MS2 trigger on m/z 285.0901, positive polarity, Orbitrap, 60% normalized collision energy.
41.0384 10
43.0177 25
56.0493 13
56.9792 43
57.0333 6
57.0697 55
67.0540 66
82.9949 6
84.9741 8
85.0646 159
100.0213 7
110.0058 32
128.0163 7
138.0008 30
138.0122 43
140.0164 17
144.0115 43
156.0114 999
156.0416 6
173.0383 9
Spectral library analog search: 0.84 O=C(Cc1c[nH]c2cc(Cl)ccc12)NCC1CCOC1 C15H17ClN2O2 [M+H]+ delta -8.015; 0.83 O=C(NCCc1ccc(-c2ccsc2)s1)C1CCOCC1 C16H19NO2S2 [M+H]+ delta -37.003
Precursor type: [M+H]+
Which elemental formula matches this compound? C12H16N2O4S
Give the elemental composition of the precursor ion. C12H17N2O4S+
Product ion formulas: 156.0114 C6H6NO2S+, 144.0115 C5H6NO2S+, 85.0646 C5H9O+, 67.0540 C5H7+, 57.0697 C4H9+
Lost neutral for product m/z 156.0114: C6H11NO2
Hallmark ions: 57.0697 = butyl cation
Canonical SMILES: O=C(O)c1csc(CCNC(=O)C2CCCCO2)n1
